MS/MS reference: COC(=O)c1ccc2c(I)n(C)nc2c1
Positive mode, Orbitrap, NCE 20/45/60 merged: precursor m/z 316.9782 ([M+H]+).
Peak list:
>30%: 316.978 / 189.066 / 159.055 / 190.073. 5-30%: 288.947 / 132.044 / 131.060 / 145.076.
